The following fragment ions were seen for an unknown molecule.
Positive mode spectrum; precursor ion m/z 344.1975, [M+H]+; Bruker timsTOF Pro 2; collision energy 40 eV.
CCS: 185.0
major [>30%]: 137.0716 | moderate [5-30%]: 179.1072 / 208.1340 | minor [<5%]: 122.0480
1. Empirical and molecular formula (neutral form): C19H25N3O3
2. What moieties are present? amide; methoxy; benzene ring; pyrazole
3. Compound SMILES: COc1cc2c(cc1OC)CCN(C(=O)c1cc(C(C)C)[nH]n1)CC2
